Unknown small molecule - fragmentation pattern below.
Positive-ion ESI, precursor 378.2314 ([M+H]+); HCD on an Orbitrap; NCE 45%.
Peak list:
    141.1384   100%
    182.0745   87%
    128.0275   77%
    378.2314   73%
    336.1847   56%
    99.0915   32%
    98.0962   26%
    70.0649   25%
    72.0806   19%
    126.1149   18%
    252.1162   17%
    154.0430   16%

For [M+H]+ the neutral molecule weighs 378.2314 - 1.0073 = 377.2241.
Candidate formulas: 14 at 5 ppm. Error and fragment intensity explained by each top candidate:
C16H29F2N5O3 +0.7 ppm, 85%
C18H33ClFN3O2 -1.1 ppm, 82%
C19H31N5OS -2.1 ppm, 100%
C19H31N5OS is favoured by the fragmentation data (-2.1 ppm; RDBE 7).
Main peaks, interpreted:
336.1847 C16H26N5OS+, loss of propene (C3H6)
182.0745 C8H12N3S+, loss of C11H20N2O
141.1384 C8H17N2+, loss of C11H15N3OS
128.0275 C4H6N3S+, loss of C15H26N2O
126.1149 C7H14N2+, loss of C12H18N3OS
99.0915 C5H11N2+, loss of C14H21N3OS
98.0962 C6H12N+, loss of C13H20N4OS
72.0806 C4H10N+, loss of C15H22N4OS
70.0649 C4H8N+, loss of C15H24N4OS
Fragments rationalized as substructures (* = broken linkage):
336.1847 *N1CCN(CC#CCOC2CCN(c3nnc(C)s3)CC2)CC1
182.0745 *C1CCN(c2nnc(C)s2)CC1
141.1384 *CN1CCN(C(C)C)CC1
126.1149 *N1CCN(C(C)C)CC1
Answer: C19H31N5OS, Cc1nnc(N2CCC(OCC#CCN3CCN(C(C)C)CC3)CC2)s1
